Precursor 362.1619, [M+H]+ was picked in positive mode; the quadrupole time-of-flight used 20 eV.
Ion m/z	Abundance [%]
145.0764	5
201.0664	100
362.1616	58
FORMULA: C20H19N5O2
SMILES: Cc1ccc2[nH]c(CNC(=O)c3ccc4c(c3)[nH]c(=O)n4C3CC3)nc2c1
